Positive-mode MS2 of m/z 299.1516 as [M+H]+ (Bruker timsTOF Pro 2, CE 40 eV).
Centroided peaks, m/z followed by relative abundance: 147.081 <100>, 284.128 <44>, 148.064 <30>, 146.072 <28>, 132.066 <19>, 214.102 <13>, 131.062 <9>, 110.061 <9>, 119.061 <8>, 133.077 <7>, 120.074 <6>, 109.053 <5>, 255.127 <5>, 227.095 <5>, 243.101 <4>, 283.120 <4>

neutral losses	CH3 (a methyl radical) to 284.128
formula	C16H18N4O2
smiles	Cc1noc(C)c1Cc1nc(-c2ccc(N(C)C)cc2)no1
